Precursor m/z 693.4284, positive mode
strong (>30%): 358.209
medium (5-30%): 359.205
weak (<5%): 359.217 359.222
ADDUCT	[2M+Na]+
FORMULA	C18H29N3O3
FRAGMENTS	358.209 C18H29N3NaO3+
INSTRUMENT	Bruker timsTOF Pro 2
COLLISION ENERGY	20 eV
CCS	246.9
